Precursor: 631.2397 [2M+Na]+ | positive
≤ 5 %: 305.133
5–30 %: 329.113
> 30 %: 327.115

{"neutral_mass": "304.1245", "formula": "C16H20N2O2S", "instrument": "Bruker timsTOF Pro 2", "collision_energy": "stepped 20/40/60 eV", "ccs": "246.7"}
